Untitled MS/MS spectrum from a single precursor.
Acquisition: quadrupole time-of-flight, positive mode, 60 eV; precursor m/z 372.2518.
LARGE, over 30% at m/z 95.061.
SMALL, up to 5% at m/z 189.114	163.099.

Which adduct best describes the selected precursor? [M+H]+
State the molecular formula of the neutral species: C19H29N7O
What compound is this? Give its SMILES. Cc1nc(C(=O)N(Cc2cnn(C)c2)C(C)C)nc(N2CCC(N)C2)c1C
